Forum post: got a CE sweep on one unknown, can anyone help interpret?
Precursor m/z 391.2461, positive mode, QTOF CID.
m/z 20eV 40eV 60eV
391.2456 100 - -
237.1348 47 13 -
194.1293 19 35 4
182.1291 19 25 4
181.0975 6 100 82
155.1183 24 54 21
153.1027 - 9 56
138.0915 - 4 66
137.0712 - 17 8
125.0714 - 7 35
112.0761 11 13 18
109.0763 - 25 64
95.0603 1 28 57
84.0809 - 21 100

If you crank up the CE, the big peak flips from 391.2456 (C19H31N6O3+) to 84.0809 (C5H10N+).
adduct	[M+H]+
fragments	237.1348 C11H17N4O2+; 194.1293 C10H16N3O+; 182.1291 C9H16N3O+; 181.0975 C9H13N2O2+; 155.1183 C8H15N2O+; 153.1027 C8H13N2O+; 138.0915 C8H12NO+; 137.0712 C7H9N2O+
formula	C19H30N6O3
smiles	CN1CCOC(CNC(=O)NC2CC3CCCCN3C2=O)C1c1cnn(C)c1
